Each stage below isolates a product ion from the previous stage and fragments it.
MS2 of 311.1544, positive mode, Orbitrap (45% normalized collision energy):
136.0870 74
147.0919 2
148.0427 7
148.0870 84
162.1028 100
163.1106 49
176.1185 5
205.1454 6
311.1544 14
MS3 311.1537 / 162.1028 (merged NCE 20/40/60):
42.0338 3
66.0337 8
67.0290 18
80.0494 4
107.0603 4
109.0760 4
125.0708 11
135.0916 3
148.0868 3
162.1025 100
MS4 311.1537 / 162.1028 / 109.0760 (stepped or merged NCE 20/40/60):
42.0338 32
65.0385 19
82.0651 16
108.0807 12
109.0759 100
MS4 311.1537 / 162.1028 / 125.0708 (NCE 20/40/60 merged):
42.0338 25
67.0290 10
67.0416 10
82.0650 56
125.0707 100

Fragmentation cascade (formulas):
C14H23N4O2S+, minus C5H11NO2S gives C9H12N3+, minus C3H3N gives C6H9N2+
What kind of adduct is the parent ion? [M+H]+. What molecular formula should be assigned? C14H22N4O2S. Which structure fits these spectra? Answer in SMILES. Cc1cc(C)nc(N2CC(CN(C)S(=O)(=O)C3CC3)C2)n1.
